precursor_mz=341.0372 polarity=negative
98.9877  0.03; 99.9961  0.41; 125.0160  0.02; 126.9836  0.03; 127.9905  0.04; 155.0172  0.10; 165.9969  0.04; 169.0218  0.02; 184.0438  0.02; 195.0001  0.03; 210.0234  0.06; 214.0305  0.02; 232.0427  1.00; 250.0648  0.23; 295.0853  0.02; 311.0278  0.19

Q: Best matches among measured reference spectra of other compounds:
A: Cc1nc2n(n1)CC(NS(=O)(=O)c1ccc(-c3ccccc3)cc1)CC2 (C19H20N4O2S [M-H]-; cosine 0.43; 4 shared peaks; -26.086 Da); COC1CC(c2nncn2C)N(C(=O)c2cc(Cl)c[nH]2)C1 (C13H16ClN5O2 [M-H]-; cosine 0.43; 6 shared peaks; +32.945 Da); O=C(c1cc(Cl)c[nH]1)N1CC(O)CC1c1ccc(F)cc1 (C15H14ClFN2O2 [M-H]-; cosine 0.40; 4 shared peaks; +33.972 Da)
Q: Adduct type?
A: [M-H]-
Q: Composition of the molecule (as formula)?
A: C14H15ClN2O4S
Q: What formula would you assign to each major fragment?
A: 311.0278 C13H12ClN2O3S-, 210.0234 C9H8NO3S-, 165.9969 C7H4NO2S-, 155.0172 C7H7O2S-, 127.9905 C5H3ClNO-, 99.9961 C4H3ClN-, 98.9877 C4H2ClN-
Q: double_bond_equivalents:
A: 8
Q: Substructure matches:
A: amide; sulfone; alcohol; benzene ring; aryl chloride
Q: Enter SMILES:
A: O=C(NCc1ccc(S(=O)(=O)CCO)cc1)c1cc(Cl)c[nH]1
Q: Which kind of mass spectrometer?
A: Bruker timsTOF Pro 2
Q: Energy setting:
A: 40 eV
Q: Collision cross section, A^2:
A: 178.9
